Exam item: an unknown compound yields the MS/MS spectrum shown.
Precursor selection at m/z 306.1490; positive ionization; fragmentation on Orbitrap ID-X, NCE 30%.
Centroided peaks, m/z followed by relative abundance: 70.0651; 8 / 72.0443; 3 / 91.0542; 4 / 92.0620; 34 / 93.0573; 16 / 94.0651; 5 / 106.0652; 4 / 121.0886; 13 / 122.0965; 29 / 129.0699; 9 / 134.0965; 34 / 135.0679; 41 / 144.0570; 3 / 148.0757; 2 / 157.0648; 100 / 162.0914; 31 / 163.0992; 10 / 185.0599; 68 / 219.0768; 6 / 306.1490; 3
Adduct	[M+H]+
Neutral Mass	305.1416
Formula	C20H19NO2
Rdbe	12
Smiles	CCN(C(=O)COc1cccc2ccccc12)c1ccccc1
Name	N-ethyl-2-(1-naphthyloxy)-N-phenylacetamide
